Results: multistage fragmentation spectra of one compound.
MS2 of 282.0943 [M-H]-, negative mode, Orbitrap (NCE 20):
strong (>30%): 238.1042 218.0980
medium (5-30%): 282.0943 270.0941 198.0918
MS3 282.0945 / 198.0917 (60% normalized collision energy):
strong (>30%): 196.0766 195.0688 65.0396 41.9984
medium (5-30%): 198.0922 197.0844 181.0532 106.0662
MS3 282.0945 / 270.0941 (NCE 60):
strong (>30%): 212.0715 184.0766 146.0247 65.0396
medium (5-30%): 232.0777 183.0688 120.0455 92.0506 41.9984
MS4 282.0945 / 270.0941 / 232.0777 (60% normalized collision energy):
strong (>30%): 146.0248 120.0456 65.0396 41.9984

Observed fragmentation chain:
C14H14F2NO3-, minus CH2F2O2 gives C13H12NO-
C14H14F2NO3-, minus C gives C13H14F2NO3-, minus FH3O gives C13H11FNO2-
- Determine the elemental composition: C14H15F2NO3
- Structure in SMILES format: CC(F)(F)C1(C(=O)Nc2cccc(CC(=O)O)c2)CC1
